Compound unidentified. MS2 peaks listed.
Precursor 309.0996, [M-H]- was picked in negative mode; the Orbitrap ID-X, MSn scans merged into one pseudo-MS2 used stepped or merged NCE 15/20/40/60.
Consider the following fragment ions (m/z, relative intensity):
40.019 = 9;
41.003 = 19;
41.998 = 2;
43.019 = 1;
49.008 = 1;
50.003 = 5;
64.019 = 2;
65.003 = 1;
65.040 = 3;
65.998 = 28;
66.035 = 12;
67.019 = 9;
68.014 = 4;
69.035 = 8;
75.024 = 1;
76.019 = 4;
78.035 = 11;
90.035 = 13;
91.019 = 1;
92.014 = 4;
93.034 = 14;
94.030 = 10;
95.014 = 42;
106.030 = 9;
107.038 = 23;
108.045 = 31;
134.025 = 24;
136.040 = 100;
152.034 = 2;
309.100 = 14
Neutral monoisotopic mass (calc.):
310.1066
Which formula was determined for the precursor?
C16H13N4O3-
Exercise: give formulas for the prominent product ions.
136.040 C7H6NO2-; 134.025 C7H4NO2-; 108.045 C6H6NO-; 107.038 C6H5NO-; 41.003 C2HO-
Which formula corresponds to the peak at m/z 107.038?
C6H5NO-
What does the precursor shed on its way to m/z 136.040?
C9H7N3O
What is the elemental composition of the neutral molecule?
C16H14N4O3
Rings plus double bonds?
12
Structural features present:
urea; benzene ring; pyridine; pyrazole
Can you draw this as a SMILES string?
c1cc(NC(=O)NCc2cnn3ccccc23)cc2c1OCO2
